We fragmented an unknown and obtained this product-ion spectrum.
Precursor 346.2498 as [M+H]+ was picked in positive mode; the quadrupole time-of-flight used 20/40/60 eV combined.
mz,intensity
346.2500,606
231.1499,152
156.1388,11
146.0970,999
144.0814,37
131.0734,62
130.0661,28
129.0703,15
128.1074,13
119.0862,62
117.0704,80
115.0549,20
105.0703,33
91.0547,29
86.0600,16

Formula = C20H31N3O2
Smiles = CC1CN(CCCNC(=O)CN2CCc3ccccc3C2)CC(C)O1
